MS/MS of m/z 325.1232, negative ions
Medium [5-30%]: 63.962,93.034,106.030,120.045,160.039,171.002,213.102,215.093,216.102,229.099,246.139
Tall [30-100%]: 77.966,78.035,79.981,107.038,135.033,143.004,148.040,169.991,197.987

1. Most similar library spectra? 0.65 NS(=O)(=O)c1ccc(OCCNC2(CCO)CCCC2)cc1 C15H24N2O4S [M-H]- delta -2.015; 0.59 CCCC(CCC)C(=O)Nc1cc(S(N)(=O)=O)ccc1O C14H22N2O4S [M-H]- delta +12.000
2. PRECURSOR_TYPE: [M-H]-
3. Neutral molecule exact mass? 326.1300
4. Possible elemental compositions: C13H16F2N6O2 (+0.6 ppm), C15H22N2O4S (+1.4 ppm), C16H23FN2S2 (+5.5 ppm); 53 CHNOPSFCl formulas within 10 ppm
5. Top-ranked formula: C15H22N2O4S
6. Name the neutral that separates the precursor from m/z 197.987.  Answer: C8H17N
7. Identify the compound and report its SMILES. S(N)(=O)(=O)c1ccc(OC)c(C(=O)N2CC(C)CC(C)C2)c1
8. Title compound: 3-(3,5-dimethylpiperidine-1-carbonyl)-4-methoxybenzene-1-sulfonamide
9. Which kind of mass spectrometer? Bruker timsTOF Pro 2
10. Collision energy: 60 eV
11. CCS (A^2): 181.9
